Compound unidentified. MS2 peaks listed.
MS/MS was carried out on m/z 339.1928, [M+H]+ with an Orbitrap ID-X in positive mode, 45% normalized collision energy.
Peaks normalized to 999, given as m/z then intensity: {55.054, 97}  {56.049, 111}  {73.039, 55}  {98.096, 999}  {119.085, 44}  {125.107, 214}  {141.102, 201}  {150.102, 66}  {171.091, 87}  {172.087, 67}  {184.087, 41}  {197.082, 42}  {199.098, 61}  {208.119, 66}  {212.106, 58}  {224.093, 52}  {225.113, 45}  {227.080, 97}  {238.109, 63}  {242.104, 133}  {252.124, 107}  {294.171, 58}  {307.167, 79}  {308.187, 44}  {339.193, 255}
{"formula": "C18H22N6O", "groups": "aniline nitrogen, benzene ring, piperidine", "smiles": "n1onc2nc(Nc3cccc(C)c3C)c(N3CCC(C)CC3)nc12"}
